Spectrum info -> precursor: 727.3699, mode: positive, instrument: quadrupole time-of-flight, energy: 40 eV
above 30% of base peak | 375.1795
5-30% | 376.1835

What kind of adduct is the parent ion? [2M+Na]+
What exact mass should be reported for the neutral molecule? 352.1899
Neutral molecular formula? C20H24N4O2
